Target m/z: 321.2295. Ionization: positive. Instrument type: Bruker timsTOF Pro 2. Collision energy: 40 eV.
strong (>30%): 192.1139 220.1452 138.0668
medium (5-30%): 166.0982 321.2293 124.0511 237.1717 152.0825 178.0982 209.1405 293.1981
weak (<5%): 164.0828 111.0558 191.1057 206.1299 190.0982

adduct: [M+H]+
formula: C17H28N4O2
groups: amide, piperidine
smiles: CCOc1ccc(N2CCCC(CNC(=O)C(C)(C)C)C2)nn1
